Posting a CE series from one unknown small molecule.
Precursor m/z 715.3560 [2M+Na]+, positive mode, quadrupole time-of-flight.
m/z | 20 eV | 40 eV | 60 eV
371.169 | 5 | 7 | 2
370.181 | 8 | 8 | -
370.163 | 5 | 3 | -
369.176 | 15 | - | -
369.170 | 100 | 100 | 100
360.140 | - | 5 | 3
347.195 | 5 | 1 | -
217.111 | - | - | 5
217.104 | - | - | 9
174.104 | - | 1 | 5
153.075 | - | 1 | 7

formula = C18H26N4OS
smiles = CCc1sc(C(C)NC(=O)N2CCCc3c(cnn3C)C2)cc1C
